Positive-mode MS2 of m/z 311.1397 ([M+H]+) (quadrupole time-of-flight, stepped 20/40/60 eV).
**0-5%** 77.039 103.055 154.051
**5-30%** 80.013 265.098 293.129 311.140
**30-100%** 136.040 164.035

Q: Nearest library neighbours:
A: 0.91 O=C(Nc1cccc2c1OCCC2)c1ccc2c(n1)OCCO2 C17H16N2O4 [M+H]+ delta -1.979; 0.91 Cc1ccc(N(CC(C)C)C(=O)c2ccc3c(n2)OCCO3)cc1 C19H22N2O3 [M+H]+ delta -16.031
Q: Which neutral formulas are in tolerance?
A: C18H18N2O3 (+2.2 ppm), C6H18F4N8S (+4.2 ppm), C12H20F2N2O5 (-5.2 ppm); 39 CHNOPSFCl formulas within 10 ppm
Q: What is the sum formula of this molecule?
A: C18H18N2O3
Q: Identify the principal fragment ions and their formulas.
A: 164.035 C8H6NO3+; 136.040 C7H6NO2+; 80.013 C4H2NO+
Q: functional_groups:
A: amide, benzene ring, pyridine
Q: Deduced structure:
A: O=C(Nc1ccc(C2CCC2)cc1)c1ccc2c(n1)OCCO2
